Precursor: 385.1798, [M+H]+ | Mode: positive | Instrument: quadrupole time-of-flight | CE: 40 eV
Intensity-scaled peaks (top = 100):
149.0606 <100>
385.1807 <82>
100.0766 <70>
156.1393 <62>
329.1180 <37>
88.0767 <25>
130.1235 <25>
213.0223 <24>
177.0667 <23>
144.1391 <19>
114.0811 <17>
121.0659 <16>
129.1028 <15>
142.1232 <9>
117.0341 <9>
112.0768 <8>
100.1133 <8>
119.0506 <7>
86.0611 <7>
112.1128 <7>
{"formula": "C18H28N2O5S", "name": "methyl 4-methyl-3-({[4-(2-methylpropyl)morpholin-2-yl]methyl}sulfamoyl)benzoate", "smiles": "COC(=O)c1ccc(C)c(S(=O)(=O)NCC2CN(CC(C)C)CCO2)c1"}
